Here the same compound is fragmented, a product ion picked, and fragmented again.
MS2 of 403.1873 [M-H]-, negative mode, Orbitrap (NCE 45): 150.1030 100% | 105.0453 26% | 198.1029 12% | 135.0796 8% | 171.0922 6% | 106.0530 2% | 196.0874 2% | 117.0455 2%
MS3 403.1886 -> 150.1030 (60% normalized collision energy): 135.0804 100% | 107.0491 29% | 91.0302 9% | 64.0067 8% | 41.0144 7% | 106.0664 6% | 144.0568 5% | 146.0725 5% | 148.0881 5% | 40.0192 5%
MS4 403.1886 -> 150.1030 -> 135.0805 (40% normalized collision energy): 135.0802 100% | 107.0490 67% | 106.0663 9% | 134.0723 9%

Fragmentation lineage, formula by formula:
C22H23N6O2- -(C14H11N3O2)-> C8H12N3- -(CH3)-> C7H9N3-
Q: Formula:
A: C22H24N6O2
Q: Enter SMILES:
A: C1CCCc2nn(C)c(NC(=O)C(=O)N3CCc4c(cnn4-c4ccccc4)C3)c21
